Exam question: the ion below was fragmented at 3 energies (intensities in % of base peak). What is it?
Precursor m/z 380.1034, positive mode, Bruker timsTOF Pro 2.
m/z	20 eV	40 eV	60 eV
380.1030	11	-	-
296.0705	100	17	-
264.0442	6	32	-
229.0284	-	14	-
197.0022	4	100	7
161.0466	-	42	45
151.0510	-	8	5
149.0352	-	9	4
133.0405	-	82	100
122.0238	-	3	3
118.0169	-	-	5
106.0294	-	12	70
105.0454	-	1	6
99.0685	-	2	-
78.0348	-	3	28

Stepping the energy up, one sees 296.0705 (C12H14N3O4S+) lose its lead to 133.0405 (C7H5N2O+).
Which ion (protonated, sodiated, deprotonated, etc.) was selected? [M+H]+
What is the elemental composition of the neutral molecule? C15H17N5O5S
Elucidated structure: C1(OC)CC(c2nc(C)no2)N(S(=O)(=O)c2cnc3onc(C)c3c2)C1
